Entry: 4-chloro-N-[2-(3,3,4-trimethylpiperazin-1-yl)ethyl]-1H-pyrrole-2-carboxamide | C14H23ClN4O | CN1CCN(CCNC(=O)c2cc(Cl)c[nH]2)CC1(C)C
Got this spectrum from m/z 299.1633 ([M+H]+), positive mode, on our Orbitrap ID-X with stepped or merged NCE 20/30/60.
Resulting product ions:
44.0493,0.15
58.0649,0.18
98.0962,0.02
127.9894,0.62
129.1386,0.12
171.0320,1.00
172.1809,0.12
214.0743,0.05
242.1056,0.07
299.1636,0.67
